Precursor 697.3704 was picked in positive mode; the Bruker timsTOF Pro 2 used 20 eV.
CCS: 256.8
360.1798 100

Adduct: [2M+Na]+
Formula: C19H23N5O
